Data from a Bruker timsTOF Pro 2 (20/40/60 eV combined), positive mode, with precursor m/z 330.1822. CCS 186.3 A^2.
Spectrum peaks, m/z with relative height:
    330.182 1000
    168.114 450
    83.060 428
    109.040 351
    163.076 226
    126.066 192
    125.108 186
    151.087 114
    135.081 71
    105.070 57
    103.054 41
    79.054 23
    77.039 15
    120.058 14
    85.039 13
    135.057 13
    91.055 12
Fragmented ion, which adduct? [M+H]+
Calculated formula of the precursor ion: C18H24N3O3+
MolecularFormula: C18H23N3O3
Top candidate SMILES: COc1ccc2c(c1)OCCC2NC(=O)c1c(C)n[nH]c1C(C)C
